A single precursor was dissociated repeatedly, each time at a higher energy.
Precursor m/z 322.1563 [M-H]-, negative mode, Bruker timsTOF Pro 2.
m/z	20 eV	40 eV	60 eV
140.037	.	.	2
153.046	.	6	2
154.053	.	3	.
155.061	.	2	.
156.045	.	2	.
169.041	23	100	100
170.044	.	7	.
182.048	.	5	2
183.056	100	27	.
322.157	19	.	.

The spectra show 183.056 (C11H7N2O-) as the strongest signal at low energy, with 169.041 (C10H5N2O-) taking its place at high energy.
fragments	183.056 C11H7N2O-; 169.041 C10H5N2O-
formula	C19H21N3O2
smiles	CC1CCC(NC(=O)Cn2cc(C#N)c(=O)c3ccccc32)CC1
name	2-(3-cyano-4-oxo-1,4-dihydroquinolin-1-yl)-N-(4-methylcyclohexyl)acetamide
